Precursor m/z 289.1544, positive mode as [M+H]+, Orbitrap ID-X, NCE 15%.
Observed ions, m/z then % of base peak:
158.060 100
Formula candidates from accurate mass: C16H20N2O3 (-0.9 ppm), C13H24ClF3O (+1.2 ppm), C8H22ClFN6O2 (-1.9 ppm), C11H21ClN6O (+2.0 ppm), C11H23F3N2OS (-4.1 ppm); 13 CHNOPSFCl formulas within 5 ppm
Formula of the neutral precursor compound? C16H20N2O3
Can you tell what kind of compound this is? Carboxylic acids and derivatives
Proposed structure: O=C(NC(C(=O)O)C(C)CC)c1ccc2c(ccn2C)c1
